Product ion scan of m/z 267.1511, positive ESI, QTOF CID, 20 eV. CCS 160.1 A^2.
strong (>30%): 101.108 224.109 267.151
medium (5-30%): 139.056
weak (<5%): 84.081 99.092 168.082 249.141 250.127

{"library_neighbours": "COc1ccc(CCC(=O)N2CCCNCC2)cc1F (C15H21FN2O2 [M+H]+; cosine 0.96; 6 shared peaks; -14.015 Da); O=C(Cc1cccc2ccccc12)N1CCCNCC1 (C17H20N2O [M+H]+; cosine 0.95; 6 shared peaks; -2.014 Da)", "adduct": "[M+H]+", "candidate_formulas": "C16H23ClO (+0.3 ppm), C14H19FN2O2 (+2.9 ppm), C12H24FO3P (-3.3 ppm), C14H22N2OS (-5.5 ppm), C11H23FN2O2S (-9.8 ppm); 13 CHNOPSFCl formulas within 10 ppm", "formula": "C14H19FN2O2", "neutral_losses": "H2O (water) to 249.141", "smiles": "COc1ccc(CC(=O)N2CCCNCC2)cc1F"}
